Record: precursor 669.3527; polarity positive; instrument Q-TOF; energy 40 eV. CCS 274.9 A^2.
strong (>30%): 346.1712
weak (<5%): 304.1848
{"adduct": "[2M+Na]+", "neutral_mass": "323.1809", "formula": "C17H23F2N3O"}
